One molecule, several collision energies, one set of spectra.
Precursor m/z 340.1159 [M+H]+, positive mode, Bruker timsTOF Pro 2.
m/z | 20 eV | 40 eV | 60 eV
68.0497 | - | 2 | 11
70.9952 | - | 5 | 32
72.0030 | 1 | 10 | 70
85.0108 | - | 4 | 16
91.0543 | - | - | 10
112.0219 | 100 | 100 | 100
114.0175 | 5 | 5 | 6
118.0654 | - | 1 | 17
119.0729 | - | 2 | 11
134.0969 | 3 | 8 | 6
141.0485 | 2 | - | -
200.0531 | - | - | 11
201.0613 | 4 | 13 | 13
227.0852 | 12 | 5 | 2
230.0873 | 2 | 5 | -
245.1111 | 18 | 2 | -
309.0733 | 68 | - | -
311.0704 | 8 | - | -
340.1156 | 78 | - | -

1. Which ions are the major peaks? 309.0733 C14H17N2O2S2+, 227.0852 C10H15N2O2S+, 119.0729 C8H9N+, 118.0654 C8H8N+, 112.0219 C5H6NS+
2. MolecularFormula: C15H21N3O2S2
3. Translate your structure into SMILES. Cc1csc(CN(C)S(=O)(=O)c2ccc(C)c(N(C)C)c2)n1
